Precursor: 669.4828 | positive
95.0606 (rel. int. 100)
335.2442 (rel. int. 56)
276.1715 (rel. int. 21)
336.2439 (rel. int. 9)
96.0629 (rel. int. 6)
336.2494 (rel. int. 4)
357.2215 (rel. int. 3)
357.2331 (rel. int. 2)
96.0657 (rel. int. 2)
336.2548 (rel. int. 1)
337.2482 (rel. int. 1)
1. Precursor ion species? [2M+H]+
2. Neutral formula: C18H30N4O2
3. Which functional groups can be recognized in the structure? amide, pyrazole
4. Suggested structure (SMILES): CC(C)N(Cc1cnn(C)c1)C(=O)CNC(=O)CC1CCCCC1
5. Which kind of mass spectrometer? Bruker timsTOF Pro 2
6. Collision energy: 20/40/60 eV combined
7. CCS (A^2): 261.8
